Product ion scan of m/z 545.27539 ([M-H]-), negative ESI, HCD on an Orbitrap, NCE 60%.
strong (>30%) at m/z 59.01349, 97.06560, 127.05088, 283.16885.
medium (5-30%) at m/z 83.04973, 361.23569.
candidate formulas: C30H42O9 (-0.4 ppm), C22H40F2N10S2 (-3.7 ppm), C24H44ClN6O4P (-4.3 ppm), C37H39ClN2 (+4.6 ppm), C29H40ClF5N2 (+4.8 ppm); 143 CHNOPSFCl formulas within 5 ppm
formula: C30H42O9
fragments: 97.06560 C6H9O-, 83.04973 C5H7O-, 59.01349 C2H3O2-
smiles: CC(=O)OC1CC(OC(C)=O)C2(C)C(CC(O)C3(C)C2CCC2(C)C(C4=CC(=O)OC4O)CC4OC423)C1(C)C
